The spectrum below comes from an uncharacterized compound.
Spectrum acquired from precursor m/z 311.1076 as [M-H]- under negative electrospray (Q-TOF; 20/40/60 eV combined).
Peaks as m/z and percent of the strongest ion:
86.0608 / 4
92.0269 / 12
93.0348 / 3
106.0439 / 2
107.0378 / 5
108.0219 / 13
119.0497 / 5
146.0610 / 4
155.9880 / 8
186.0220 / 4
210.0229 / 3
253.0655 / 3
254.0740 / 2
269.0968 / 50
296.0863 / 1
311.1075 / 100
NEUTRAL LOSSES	C2H2O (ketene) to 269.0968
FORMULA	C14H20N2O4S
NAME	N-(1-acetylpiperidin-4-yl)-4-methoxybenzene-1-sulfonamide
SMILES	O=C(C)N1CCC(NS(=O)(=O)c2ccc(OC)cc2)CC1
